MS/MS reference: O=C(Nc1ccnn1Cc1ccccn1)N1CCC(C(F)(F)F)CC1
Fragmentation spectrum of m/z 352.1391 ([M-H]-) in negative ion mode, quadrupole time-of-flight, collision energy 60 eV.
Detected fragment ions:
68.9956  13, 81.0328  16, 92.0500  13, 107.0125  40, 108.0200  100,
110.0410  27, 200.0639  43, 220.0700  54
Ion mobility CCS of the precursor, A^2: 178.9
